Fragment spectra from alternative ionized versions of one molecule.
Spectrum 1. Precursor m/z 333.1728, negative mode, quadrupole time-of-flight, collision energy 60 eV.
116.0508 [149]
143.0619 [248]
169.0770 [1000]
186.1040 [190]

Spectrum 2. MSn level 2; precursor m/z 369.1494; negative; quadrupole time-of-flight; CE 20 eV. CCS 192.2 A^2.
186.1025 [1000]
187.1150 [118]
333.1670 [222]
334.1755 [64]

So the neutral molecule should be 334.1801 from 333.1728 as [M-H]-, 334.1800 from 369.1494 as [M+Cl]-.
{"formula": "C20H22N4O", "fragments": "from the [M-H]- precursor, 186.1040 C11H12N3-, 169.0770 C11H9N2-, 143.0619 C9H7N2-", "smiles": "CC(NC(=O)NCCc1ccccc1)c1nc(-c2ccccc2)c[nH]1", "name": "3-[1-(4-phenyl-1H-imidazol-2-yl)ethyl]-1-(2-phenylethyl)urea"}
